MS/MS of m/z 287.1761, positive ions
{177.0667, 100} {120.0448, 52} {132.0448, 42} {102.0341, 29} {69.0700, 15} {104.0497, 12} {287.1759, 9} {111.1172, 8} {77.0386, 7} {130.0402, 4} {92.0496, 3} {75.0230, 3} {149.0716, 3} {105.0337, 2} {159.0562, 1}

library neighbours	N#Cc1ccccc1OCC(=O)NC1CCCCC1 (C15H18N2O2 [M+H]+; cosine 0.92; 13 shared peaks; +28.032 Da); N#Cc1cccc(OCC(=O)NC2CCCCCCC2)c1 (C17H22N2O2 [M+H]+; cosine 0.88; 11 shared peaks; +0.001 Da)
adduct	[M+H]+
formula	C17H22N2O2
fragments	177.0667 C9H9N2O2+, 132.0448 C8H6NO+, 120.0448 C7H6NO+, 111.1172 C8H15+, 104.0497 C7H6N+, 102.0341 C7H4N+, 77.0386 C6H5+, 69.0700 C5H9+
diagnostic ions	77.0386 = phenyl
groups	amide, nitrile, benzene ring, long alkyl chain
smiles	N#Cc1ccccc1OCC(=O)NC1CCCCCCC1
instrument	Bruker timsTOF Pro 2
collision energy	stepped 20/40/60 eV
ccs	172.0
